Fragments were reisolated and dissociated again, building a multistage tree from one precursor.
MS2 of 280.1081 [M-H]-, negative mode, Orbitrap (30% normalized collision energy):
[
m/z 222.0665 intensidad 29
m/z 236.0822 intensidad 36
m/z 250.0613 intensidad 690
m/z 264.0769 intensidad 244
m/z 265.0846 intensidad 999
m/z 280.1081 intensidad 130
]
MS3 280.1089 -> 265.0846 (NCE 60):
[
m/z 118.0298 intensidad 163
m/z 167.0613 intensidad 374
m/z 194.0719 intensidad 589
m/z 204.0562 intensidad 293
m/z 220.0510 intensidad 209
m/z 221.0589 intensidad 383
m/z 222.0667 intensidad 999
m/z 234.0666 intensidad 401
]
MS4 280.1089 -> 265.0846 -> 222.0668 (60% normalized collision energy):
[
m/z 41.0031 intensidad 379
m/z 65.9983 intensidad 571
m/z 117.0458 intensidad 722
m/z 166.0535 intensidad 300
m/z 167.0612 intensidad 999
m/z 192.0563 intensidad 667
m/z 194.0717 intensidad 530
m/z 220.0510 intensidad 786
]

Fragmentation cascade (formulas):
C16H14N3O2- -(CH3)-> C15H11N3O2- -(C2H3O)-> C13H8N3O-
Question: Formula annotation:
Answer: C16H15N3O2
Question: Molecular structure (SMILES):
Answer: COc1cc2ncnc(Nc3ccccc3)c2cc1OC
Question: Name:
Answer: 6,7-dimethoxy-N-phenylquinazolin-4-amine
